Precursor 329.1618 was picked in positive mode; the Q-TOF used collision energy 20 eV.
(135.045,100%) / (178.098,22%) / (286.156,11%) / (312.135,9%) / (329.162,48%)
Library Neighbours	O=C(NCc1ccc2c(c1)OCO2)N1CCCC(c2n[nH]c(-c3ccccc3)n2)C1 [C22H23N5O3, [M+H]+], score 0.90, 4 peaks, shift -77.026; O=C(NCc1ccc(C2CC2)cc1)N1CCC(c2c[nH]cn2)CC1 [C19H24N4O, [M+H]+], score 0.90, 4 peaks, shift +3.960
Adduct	[M+H]+
Candidate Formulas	C16H28Cl2F2 (+2.8 ppm), C17H20N4O3 (+3.0 ppm), C10H17FN10O2 (+7.7 ppm); 42 CHNOPSFCl formulas within 10 ppm
Formula	C17H20N4O3
Smiles	NC(=O)c1cnn2c1CCC(CNCc1cccc3c1OCO3)C2
